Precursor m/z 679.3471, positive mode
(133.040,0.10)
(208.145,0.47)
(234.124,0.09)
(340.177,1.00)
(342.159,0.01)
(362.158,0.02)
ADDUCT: [2M+H]+
FORMULA: C18H21N5O2
PRECURSOR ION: C36H43N10O4+
SMILES: CCc1nnc(C23CCCC2CN(C(=O)c2cc(C#N)[nH]c2C)C3)o1
INSTRUMENT: Bruker timsTOF Pro 2
COLLISION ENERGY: stepped 20/40/60 eV
CCS: 252.4
